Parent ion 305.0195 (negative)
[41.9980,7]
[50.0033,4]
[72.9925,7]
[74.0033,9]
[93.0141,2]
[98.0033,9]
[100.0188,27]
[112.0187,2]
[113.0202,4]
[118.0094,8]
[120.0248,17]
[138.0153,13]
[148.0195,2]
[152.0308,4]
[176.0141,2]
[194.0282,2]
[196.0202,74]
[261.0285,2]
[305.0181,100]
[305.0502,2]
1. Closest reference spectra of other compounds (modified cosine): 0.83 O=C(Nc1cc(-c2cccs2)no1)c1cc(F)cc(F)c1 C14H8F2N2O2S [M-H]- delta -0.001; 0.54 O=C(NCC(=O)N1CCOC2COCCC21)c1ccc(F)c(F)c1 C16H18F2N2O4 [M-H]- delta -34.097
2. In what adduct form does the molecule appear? [M-H]-
3. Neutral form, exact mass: 306.0275
4. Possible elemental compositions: C10H15N2O3PS2 (+2.0 ppm), C9H3FN8O4 (+2.1 ppm), C14H8F2N2O2S (-2.2 ppm), C16H9ClF2O2 (+2.8 ppm), C6H16Cl2N6S2 (+4.2 ppm); 43 CHNOPSFCl formulas within 5 ppm
5. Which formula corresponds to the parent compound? C14H8F2N2O2S
6. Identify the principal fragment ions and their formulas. 138.0153 C7H2F2N-, 120.0248 C7H3FN-, 118.0094 C7HFN-, 50.0033 C3N-, 41.9980 CNO-
7. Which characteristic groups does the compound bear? amide, benzene ring, thiophene, aryl fluoride
8. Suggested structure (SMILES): O=C(Nc1cc(-c2ccsc2)no1)c1ccc(F)c(F)c1
9. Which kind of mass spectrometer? Orbitrap ID-X, MSn scans merged into one pseudo-MS2
10. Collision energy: stepped or merged NCE 20/30/40/60
